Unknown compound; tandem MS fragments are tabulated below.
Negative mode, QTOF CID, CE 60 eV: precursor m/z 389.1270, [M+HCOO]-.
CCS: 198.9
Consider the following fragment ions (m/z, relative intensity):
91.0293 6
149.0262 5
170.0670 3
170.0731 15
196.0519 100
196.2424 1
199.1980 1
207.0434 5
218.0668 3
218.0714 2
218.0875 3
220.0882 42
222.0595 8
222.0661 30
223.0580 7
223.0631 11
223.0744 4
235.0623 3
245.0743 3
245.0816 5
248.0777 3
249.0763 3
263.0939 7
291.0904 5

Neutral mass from [M+HCOO]-: 389.1270 - 44.9982 = 344.1288 Da.
Even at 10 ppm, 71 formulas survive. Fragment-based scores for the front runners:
C17H17FN4O3 +1.0 ppm, 99%
C13H16N10S +2.3 ppm, 99%
C11H18FN8O2P +4.0 ppm, 99%
Candidates C17H17FN4O3 and C13H16N10S share identical fragment coverage; final call C17H17FN4O3 (+1.0 ppm, RDBE 11).
Key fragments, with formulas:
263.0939 C15H11N4O-, loss of C3H7FO4
223.0631 C12H7N4O-, loss of C6H11FO4
222.0661 C13H8N3O-, loss of C5H10FNO4
220.0882 C14H10N3-, loss of C4H8FNO5
196.0519 C11H6N3O-, loss of C7H12FNO4
Pretty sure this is c1c(-c2cncnc2)ccc(C(=O)N2CC(OC)CC2C(N)=O)c1F - formula checks out as C17H17FN4O3.
